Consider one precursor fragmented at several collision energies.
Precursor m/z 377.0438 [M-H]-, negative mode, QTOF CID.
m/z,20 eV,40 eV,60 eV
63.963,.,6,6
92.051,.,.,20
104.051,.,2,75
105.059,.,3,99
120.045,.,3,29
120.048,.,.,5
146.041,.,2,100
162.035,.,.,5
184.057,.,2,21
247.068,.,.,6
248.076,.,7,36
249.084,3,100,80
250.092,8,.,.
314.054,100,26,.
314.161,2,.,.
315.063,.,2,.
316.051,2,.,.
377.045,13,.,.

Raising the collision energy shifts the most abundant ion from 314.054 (C16H11FN2O2S-) to 146.041 (C9H5FN-).
FORMULA	C17H15FN2O3S2
SMILES	CS(=O)Cc1cccc(NS(=O)(=O)c2ccc(F)c3ncccc23)c1
